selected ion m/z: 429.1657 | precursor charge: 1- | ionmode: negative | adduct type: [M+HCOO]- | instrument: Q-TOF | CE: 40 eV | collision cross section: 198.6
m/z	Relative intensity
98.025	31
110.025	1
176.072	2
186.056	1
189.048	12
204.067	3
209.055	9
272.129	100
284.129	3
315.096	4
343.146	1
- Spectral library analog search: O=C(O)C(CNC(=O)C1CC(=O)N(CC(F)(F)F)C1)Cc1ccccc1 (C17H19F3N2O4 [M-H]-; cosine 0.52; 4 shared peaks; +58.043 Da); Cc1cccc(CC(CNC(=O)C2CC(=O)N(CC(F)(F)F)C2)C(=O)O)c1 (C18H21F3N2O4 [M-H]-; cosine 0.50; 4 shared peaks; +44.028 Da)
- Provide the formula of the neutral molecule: C19H23F3N2O3
- Fragment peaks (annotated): 315.096 C14H14F3N2O3-, 272.129 C16H18NO3-, 209.055 C7H8F3N2O2-, 189.048 C7H7F2N2O2-, 98.025 C4H4NO2-
- From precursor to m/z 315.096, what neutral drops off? C6H10O2
- Which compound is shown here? N-{[2-(cyclopentyloxy)phenyl]methyl}-5-oxo-1-(2,2,2-trifluoroethyl)pyrrolidine-3-carboxamide
- Which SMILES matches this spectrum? O=C(NCc1ccccc1OC1CCCC1)C1CC(=O)N(CC(F)(F)F)C1
